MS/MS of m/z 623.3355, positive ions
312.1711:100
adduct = [2M+H]+
formula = C18H21N3O2
precursor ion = C36H43N6O4+
fragments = 312.1711 C18H22N3O2+
instrument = Bruker timsTOF Pro 2
collision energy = 20 eV
ccs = 242.7
